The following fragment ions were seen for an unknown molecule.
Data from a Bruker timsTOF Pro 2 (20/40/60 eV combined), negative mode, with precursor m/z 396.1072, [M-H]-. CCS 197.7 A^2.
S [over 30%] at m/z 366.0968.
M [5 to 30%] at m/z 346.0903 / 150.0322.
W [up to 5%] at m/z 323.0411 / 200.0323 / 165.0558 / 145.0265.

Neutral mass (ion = [M-H]-): 396.1072 + 1.0073 = 397.1145 Da.
formula_candidates=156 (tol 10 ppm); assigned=C19H18F3NO5; error=+1.9 ppm; rdbe=10
Fragment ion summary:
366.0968 C18H15F3NO4-, loss of formaldehyde (CH2O)
323.0411 C15H8F3NO4-, loss of C4H9O
150.0322 C8H6O3-, loss of C11H11F3NO2
145.0265 C7H4F3-, loss of C12H13NO5
Conclusion: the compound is c1cc(C(F)(F)F)ccc1C(CO)NC(=O)c1cc(OC)c2c(c1)OCCO2, formula C19H18F3NO5.
